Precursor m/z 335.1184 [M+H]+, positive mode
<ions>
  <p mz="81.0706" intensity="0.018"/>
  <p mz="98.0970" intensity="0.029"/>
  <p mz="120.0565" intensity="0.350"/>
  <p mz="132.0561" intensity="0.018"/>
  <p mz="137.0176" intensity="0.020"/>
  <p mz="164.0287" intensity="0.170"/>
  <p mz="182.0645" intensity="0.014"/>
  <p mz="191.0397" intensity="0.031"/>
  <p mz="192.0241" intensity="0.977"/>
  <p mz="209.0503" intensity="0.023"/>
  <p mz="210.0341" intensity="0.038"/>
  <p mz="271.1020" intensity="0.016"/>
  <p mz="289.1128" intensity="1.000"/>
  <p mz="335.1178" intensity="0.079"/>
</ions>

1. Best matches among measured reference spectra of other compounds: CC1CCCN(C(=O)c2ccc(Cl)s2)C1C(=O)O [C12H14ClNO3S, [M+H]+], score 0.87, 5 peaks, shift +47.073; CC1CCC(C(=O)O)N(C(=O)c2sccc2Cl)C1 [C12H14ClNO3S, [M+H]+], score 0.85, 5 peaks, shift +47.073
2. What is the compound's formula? C15H18N4O3S
3. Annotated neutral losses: CH2O2 (formic acid (or H2O + CO)) to 289.1128
4. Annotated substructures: carboxylic acid; amide; pyrazole; thiazole
5. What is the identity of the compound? 1-[2-(1-methyl-1H-pyrazol-4-yl)-1,3-thiazole-4-amido]cyclohexane-1-carboxylic acid
6. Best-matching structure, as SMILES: C1CCCC(NC(=O)c2csc(-c3cnn(C)c3)n2)(C(=O)O)C1
7. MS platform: Bruker timsTOF Pro 2
8. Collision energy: stepped 20/40/60 eV
9. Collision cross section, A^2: 179.5
